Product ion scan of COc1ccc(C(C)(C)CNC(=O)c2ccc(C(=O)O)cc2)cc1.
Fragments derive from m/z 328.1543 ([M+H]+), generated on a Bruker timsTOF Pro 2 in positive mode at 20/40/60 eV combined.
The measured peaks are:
Strong (30-100%): 121.0653, 149.0238 [C8H5O3+], 163.1126 [C11H15O+], 220.0975 [C12H14NO3+] | Medium (5-30%): 77.0393 [C6H5+], 91.0549 [C7H7+], 121.0289 [C7H5O2+], 135.0810 [C9H11O+], 166.0504 [C8H8NO3+], 328.1548 [C19H22NO4+] | Weak (0-5%): 79.0550 [C6H7+], 109.0653 [C7H9O+]
CCS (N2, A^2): 182.7
